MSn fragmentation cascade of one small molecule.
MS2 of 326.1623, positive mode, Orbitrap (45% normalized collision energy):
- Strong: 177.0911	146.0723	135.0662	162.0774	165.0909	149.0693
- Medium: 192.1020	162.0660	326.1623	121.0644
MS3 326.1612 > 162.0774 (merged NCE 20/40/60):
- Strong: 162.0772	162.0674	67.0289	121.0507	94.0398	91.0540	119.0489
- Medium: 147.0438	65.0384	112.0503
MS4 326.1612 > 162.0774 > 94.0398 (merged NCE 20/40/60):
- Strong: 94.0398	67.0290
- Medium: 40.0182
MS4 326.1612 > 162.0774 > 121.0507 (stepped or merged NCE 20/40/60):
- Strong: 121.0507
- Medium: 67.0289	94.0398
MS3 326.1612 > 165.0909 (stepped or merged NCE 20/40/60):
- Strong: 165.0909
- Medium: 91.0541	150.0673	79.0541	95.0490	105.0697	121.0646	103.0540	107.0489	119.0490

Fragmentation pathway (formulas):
C17H20N5O2+ -(C10H12O2)-> C7H8N5+ -(C2H3N)-> C5H5N4+
C17H20N5O2+ -(C7H7N5)-> C10H13O2+
Adduct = [M+H]+
Formula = C17H19N5O2
Smiles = COc1cc2c(cc1OC)CN(c1nccn3c(C)nnc13)CC2
